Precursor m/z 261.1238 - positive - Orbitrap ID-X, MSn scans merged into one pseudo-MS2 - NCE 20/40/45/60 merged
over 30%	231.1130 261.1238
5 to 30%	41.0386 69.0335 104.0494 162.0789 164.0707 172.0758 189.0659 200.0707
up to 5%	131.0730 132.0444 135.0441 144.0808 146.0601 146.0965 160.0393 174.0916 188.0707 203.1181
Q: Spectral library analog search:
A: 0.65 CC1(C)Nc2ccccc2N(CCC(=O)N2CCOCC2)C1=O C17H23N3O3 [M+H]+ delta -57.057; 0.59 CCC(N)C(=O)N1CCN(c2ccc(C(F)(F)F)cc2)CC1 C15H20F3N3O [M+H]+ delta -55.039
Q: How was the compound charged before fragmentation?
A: [M+H]+
Q: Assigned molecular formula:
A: C14H16N2O3
Q: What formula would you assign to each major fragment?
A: 231.1130 C13H15N2O2+; 200.0707 C12H10NO2+; 189.0659 C10H9N2O2+
Q: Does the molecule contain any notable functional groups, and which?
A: amide; lactam; benzene ring
Q: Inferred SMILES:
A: CN1Cc2c(NC(=O)C3(C)COC3)cccc2C1=O
Q: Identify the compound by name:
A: 3-methyl-N-(2-methyl-1-oxo-2,3-dihydro-1H-isoindol-4-yl)oxetane-3-carboxamide
